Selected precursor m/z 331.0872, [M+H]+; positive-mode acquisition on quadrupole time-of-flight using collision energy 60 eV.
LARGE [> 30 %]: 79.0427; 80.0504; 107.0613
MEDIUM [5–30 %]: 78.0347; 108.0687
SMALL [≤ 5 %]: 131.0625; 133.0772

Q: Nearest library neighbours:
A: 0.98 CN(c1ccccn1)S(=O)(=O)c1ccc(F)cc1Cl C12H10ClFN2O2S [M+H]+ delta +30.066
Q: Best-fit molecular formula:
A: C15H14N4O3S
Q: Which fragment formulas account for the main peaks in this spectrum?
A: 108.0687 C6H8N2+; 107.0613 C6H7N2+; 80.0504 C5H6N+; 79.0427 C5H5N+; 78.0347 C5H4N+
Q: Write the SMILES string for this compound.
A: CN(c1ccccn1)S(=O)(=O)c1cnc2onc(C3CC3)c2c1
